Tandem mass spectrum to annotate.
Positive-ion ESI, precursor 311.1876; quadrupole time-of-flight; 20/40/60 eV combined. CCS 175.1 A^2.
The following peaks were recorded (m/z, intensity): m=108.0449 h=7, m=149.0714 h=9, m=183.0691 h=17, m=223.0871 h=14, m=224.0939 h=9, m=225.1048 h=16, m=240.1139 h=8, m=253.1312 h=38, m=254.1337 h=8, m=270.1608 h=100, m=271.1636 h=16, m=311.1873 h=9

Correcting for [M+H]+, the parent compound comes out at 311.1876 - 1.0073 = 310.1803 Da.
Formula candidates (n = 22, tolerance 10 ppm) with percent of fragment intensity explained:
C10H24ClFN8 +2.2 ppm, 57%
C18H22N4O +3.1 ppm, 57%
C10H26N6O3S +5.2 ppm, 54%
Rather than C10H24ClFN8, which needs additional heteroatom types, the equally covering C18H22N4O is selected (+3.1 ppm, RDBE 10).
Annotated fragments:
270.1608 C16H20N3O+, loss of acetonitrile (C2H3N)
240.1139 C14H14N3O+, loss of C4H9N
225.1048 C14H13N2O+, loss of C4H10N2
224.0939 C14H12N2O+, loss of C4H11N2
223.0871 C14H11N2O+, loss of C4H12N2
149.0714 C8H9N2O+, loss of C10H14N2
Solution: 1-ethyl-4-(4-ethyl-2-methylpyrimidine-5-carbonyl)-1,2,3,4-tetrahydroquinoxaline (C18H22N4O), SMILES CCc1nc(C)ncc1C(=O)N1CCN(CC)c2ccccc21.
